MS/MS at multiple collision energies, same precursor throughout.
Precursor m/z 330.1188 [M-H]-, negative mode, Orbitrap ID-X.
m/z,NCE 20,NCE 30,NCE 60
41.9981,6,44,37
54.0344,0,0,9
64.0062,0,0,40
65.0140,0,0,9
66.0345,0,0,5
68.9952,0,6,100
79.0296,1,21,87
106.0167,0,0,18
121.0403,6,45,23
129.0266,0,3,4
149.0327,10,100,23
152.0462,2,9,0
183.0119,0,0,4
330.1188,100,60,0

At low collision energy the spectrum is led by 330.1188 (C13H15F3N5O2-); at high energy, 68.9952 (CF3-) takes over.
Q: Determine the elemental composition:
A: C13H16F3N5O2
Q: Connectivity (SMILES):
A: COC(C(=O)NCc1cc(C(F)(F)F)nn1C)c1cnn(C)c1
